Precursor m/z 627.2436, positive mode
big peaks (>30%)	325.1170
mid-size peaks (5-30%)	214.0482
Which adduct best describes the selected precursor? [2M+Na]+. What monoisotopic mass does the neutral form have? 302.1267. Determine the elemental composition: C16H18N2O4. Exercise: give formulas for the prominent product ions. 325.1170 C16H18N2NaO4+, 214.0482 C10H9NNaO3+. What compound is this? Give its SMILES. O=C(O)CC1CCCN1C(=O)CN1Cc2ccccc2C1=O. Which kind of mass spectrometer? Bruker timsTOF Pro 2. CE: stepped 20/40/60 eV. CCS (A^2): 231.8.
